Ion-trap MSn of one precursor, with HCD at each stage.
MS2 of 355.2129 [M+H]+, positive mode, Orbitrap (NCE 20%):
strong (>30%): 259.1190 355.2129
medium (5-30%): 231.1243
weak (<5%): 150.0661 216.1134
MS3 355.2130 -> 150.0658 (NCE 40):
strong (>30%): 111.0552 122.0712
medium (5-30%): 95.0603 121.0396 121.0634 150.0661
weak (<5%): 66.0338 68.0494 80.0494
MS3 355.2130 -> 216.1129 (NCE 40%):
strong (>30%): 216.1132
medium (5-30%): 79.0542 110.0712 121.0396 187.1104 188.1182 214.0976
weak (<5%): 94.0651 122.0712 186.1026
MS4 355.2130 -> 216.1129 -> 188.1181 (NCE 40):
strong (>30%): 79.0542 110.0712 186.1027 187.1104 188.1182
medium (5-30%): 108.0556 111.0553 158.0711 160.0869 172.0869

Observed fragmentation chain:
C20H27N4O2+ -(C13H19NO)-> C7H8N3O+
C20H27N4O2+ -(C8H13NO)-> C12H14N3O+ -(CO)-> C11H14N3+
Candidate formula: C20H26N4O2
Structure, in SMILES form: C1OCc2cnc(N3CC4(CCN(C(=O)C5CCCC6CC65)C4)C3)nc21
